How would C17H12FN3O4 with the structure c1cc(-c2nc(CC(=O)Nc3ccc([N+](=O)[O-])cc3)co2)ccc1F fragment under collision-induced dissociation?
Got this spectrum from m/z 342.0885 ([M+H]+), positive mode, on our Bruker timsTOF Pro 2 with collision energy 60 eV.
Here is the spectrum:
<moz>75.023 92.050 95.030 101.039 121.045 123.025 129.046 148.056</moz>
<intensity>69 22 150 487 1000 89 46 62</intensity>
<annotation>"C6H3+" "" "C6H4F+" "" "" "" "" "C9H7FN+"</annotation>
CCS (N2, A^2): 184.3
